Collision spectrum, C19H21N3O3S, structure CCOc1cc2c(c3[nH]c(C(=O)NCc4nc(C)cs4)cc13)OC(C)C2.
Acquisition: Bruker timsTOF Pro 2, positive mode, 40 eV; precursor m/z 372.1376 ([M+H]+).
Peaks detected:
112.0221 3 C5H6NS+
187.0636 24 C11H9NO2+
216.1028 100 C13H14NO2+
244.0979 25 C14H14NO3+
